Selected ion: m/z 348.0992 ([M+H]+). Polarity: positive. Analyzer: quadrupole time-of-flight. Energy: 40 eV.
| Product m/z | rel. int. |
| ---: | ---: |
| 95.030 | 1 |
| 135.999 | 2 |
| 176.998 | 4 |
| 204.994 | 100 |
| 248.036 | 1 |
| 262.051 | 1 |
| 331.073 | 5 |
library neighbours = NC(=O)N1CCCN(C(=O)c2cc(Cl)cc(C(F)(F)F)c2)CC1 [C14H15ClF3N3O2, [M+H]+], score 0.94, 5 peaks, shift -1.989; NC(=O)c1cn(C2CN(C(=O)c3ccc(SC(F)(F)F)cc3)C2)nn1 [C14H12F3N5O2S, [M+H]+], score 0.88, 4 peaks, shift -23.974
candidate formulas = C14H16F3N3O2S (+1.1 ppm), C9H20ClFN5O4P (-1.8 ppm), C11H15ClFN7O3 (+3.0 ppm), C8H19ClFN7O3S (-6.7 ppm); 89 CHNOPSFCl formulas within 10 ppm
formula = C14H16F3N3O2S
fragments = 331.073 C14H14F3N2O2S+; 204.994 C8H4F3OS+; 176.998 C7H4F3S+
smiles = NC(=O)N1CCCN(C(=O)c2ccc(SC(F)(F)F)cc2)CC1
